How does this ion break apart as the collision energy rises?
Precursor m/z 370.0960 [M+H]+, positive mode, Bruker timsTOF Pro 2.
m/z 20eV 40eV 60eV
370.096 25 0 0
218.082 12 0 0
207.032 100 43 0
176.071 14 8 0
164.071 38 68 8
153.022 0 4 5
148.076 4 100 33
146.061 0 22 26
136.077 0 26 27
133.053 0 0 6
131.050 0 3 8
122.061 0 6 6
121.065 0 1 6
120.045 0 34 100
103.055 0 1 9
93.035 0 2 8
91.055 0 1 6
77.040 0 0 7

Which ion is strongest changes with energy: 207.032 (C10H8ClN2O+) at the low end, 120.045 (C7H6NO+) at the high end.
Question: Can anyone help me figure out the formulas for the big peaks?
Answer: 207.032 C10H8ClN2O+; 176.071 C10H10NO2+; 164.071 C9H10NO2+; 148.076 C9H10NO+; 146.061 C9H8NO+; 136.077 C8H10NO+; 120.045 C7H6NO+
Question: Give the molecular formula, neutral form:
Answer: C19H16ClN3O3
Question: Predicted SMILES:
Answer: CC1Oc2ccccc2N(CCc2nc(-c3cccc(Cl)c3)no2)C1=O
